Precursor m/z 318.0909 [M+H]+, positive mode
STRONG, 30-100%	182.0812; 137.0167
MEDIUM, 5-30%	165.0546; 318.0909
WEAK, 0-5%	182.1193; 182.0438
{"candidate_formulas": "C15H15N3O3S (+0.7 ppm), C10H18F2NO6P (-1.1 ppm), C14H17ClFNO4 (+1.9 ppm); 31 CHNOPSFCl formulas within 5 ppm", "formula": "C15H15N3O3S", "groups": "amide, methoxy, benzene ring, pyridine", "smiles": "COc1cccc(OC)c1C(=O)NC(=S)Nc1cccnc1", "instrument": "Orbitrap ID-X", "collision_energy": "NCE 15"}
